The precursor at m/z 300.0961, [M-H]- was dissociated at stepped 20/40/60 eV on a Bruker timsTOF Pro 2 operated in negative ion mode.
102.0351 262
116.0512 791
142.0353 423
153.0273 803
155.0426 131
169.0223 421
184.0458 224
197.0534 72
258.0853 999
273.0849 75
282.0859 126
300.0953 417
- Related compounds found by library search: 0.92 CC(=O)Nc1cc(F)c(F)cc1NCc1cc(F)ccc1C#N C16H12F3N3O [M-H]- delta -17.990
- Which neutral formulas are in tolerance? C10H21ClFN3O2S (+2.2 ppm), C16H13F2N3O (+2.4 ppm), C8H17F2N5O3S (+4.5 ppm), C10H16ClN7O2 (-6.7 ppm); 38 CHNOPSFCl formulas within 10 ppm
- What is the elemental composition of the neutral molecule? C16H13F2N3O
- Determine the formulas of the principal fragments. 258.0853 C14H10F2N3-, 169.0223 C7H3F2N2O-, 153.0273 C7H3F2N2-, 142.0353 C6H4F2N2-, 102.0351 C7H4N-
- Structural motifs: amide, aniline nitrogen, nitrile, benzene ring, aryl fluoride
- Deduced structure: CC(=O)Nc1cc(F)c(F)cc1NCc1ccccc1C#N
